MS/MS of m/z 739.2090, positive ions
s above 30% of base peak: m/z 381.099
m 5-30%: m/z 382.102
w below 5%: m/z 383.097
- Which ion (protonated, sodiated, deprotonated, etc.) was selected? [2M+Na]+
- exact_mass_neutral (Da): 358.1096
- Elemental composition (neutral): C16H20ClFN2O4
- Instrument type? Bruker timsTOF Pro 2
- Which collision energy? 40 eV
- CCS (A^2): 250.2
